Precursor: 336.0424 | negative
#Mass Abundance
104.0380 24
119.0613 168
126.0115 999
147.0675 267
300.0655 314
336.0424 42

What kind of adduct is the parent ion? [M+Cl]-
What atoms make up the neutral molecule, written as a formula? C14H12ClN5O
Inferred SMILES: Cn1nnc2cc(NC(=O)Nc3ccc(Cl)cc3)ccc21
Instrument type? Orbitrap ID-X, MSn scans merged into one pseudo-MS2
CE: merged NCE 15/20/40/60
